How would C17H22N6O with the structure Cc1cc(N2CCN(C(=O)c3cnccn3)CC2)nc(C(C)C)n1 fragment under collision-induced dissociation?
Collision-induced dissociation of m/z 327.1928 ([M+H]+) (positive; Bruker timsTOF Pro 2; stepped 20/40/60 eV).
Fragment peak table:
327.1934=100 = C17H23N6O+
176.0825=18 = C9H10N3O+
79.0287=17 = C4H3N2+
178.1345=14 = C10H16N3+
107.0243=6 = C5H3N2O+
150.0667=5 = C7H8N3O+
162.1031=4 = C9H12N3+
